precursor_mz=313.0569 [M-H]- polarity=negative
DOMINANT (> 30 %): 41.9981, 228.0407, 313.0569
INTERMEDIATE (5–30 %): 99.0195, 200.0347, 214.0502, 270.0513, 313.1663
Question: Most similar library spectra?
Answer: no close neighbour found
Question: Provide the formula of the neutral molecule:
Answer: C14H10N4O5
Question: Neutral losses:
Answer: CHNO (isocyanic acid) to 270.0513
Question: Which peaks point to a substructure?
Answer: 41.9981 = cyanate
Question: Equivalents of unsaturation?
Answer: 12
Question: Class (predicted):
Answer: Imidazolidines
Question: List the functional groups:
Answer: imide; nitro; urea; benzene ring; furan
Question: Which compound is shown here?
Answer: dantrolene
Question: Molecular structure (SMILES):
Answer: O=C1CN(N=Cc2ccc(-c3ccc([N+](=O)[O-])cc3)o2)C(=O)N1
Question: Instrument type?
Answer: Orbitrap ID-X
Question: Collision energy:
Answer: NCE 20%
